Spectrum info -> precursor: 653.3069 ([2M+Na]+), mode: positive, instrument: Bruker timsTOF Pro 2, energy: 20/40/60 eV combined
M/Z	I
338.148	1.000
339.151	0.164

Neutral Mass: 315.1583
Formula: C17H21N3O3
Precursor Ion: C34H42N6NaO6+
